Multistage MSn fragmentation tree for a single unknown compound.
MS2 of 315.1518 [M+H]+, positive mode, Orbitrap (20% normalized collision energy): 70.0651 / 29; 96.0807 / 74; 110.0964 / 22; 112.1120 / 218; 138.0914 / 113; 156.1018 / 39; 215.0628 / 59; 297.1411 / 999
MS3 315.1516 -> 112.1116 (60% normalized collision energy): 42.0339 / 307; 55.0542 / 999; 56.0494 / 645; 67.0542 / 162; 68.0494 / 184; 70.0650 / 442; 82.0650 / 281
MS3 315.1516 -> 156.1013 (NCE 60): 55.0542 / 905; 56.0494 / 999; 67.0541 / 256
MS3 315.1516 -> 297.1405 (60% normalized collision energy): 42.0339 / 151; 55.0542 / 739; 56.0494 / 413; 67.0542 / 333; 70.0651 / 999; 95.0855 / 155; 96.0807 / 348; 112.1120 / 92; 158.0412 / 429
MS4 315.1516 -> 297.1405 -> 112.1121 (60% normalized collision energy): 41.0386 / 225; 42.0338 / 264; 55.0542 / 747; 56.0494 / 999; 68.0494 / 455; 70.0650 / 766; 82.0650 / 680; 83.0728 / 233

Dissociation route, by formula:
C15H21F2N2O3+ -(C8H7F2NO3)-> C7H14N+
C15H21F2N2O3+ -(C7H7F2NO)-> C8H14NO2+
C15H21F2N2O3+ -(H2O)-> C15H19F2N2O2+ -(C8H5F2NO2)-> C7H14N+
Empirical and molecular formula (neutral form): C15H20F2N2O3
Propose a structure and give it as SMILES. CCC1(O)CCN(C(=O)Nc2cc(F)c(F)cc2OC)CC1
